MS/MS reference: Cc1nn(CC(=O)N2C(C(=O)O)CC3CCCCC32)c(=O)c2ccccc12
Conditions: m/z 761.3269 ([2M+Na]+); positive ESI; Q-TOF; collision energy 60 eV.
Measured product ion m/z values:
392.159 999
241.059 380
223.049 53
192.101 37
